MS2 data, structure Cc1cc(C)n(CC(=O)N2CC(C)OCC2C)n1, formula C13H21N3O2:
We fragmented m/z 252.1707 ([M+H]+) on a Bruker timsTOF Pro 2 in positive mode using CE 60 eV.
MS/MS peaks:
DOMINANT [above 30% of base peak]: 68.0497 [C4H6N+] 109.0766 [C6H9N2+] | INTERMEDIATE [5-30%]: 77.0391 79.0540 [C6H7+] 80.0497 [C5H6N+] 82.0655 [C5H8N+] 92.0501 [C6H6N+]
CCS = 159.9
